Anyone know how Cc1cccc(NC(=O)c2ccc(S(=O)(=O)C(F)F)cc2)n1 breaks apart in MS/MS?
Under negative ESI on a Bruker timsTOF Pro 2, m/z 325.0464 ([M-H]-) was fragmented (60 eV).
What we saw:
63.9620 84 O2S-
76.0324 999
114.9670 714 CHF2O2S-
128.0380 92
128.0411 23
133.0416 22
139.9910 80
139.9961 165
139.9989 23
143.0233 26
156.0330 545
210.0793 131 C13H10N2O-
